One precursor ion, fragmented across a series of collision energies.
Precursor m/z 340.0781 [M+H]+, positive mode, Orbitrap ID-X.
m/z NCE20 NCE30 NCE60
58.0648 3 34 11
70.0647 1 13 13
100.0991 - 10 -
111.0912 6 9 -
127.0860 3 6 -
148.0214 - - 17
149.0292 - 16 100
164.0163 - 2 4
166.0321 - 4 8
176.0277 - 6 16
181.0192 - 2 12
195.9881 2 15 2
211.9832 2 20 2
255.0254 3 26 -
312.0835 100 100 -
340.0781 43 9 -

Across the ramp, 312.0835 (C13H18N3O2S2+) is the base peak at the low end and 149.0292 (C8H7NS+) at the high end.
formula	C14H17N3O3S2
smiles	CCC1C(=O)NCCN1S(=O)(=O)c1ccc2nc(C)sc2c1
